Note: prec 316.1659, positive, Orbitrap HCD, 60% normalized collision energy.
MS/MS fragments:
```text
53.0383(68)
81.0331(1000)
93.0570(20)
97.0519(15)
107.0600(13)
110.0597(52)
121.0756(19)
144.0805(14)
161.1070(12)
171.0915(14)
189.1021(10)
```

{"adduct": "[M+H]+", "fragments": "110.0597 C6H8NO+; 81.0331 C5H5O+; 53.0383 C4H5+", "formula": "C17H21N3O3", "groups": "urea; pyridine; furan", "smiles": "O=C(NC1CCOCC1)N(Cc1ccccn1)Cc1ccco1"}
